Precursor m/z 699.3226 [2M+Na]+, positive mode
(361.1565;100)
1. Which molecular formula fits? C17H26N2O3S
2. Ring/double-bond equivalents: 6
3. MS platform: Bruker timsTOF Pro 2
4. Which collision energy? 20 eV
5. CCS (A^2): 261.6
